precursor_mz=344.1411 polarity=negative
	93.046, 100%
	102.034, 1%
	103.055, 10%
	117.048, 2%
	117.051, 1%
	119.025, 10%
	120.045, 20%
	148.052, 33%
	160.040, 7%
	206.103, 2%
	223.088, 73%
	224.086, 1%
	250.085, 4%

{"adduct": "[M-H]-", "candidate_formulas": "C10H24FN5O5S (+0.5 ppm), C13H21ClFN7O (+1.0 ppm), C18H20FN3O3 (-1.4 ppm), C21H19N3O2 (+1.9 ppm), C10H25ClFN7OS (-8.7 ppm); 59 CHNOPSFCl formulas within 10 ppm", "formula": "C21H19N3O2", "fragments": "250.085 C16H12NO2-; 223.088 C14H11N2O-; 160.040 C9H6NO2-; 148.052 C7H6N3O-; 120.045 C7H6NO-; 119.025 C6H3N2O-; 103.055 C8H7-; 93.046 C5H5N2-", "smiles": "O=C(NC(Cc1ccccc1)C(=O)Nc1cccnc1)c1ccccc1", "instrument": "Bruker timsTOF Pro 2", "collision_energy": "40 eV", "ccs": "184.6"}
